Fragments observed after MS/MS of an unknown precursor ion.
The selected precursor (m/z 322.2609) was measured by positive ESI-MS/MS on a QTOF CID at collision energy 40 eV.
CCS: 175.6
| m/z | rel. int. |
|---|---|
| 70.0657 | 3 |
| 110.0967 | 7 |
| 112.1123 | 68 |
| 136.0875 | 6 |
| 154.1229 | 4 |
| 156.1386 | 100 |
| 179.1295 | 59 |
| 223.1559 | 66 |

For [M+H]+ the neutral molecule weighs 322.2609 - 1.0073 = 321.2536.
For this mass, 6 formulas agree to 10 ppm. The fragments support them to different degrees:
C14H32FN5O2 -1.2 ppm, 54%
C17H31N5O +2.4 ppm, 100%
C15H36N3O2P -2.8 ppm, 95%
C14H35N5OS -8.1 ppm, 54%
Going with C17H31N5O here - most fragments fit it, +2.4 ppm off, RDBE 5.
My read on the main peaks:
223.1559 C11H19N4O+, loss of C6H13N
179.1295 C9H15N4+, loss of C8H17NO
156.1386 C9H18NO+, loss of C8H14N4
154.1229 C9H16NO+, loss of C8H16N4
136.0875 C7H10N3+, loss of C10H22N2O
112.1123 C7H14N+, loss of C10H18N4O
110.0967 C7H12N+, loss of C10H20N4O
Substructure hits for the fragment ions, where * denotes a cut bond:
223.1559 *CC(O)CN1CCCC(Cn2cncn2)C1
179.1295 *CN1CCCC(Cn2cncn2)C1
156.1386 *CC(O)CN1CCC(C)CC1
154.1229 *CC(O)CN1CCC(C)CC1
Our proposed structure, CC1CCN(CC(O)CN2CCCC(Cn3cncn3)C2)CC1, matches the formula C17H31N5O.
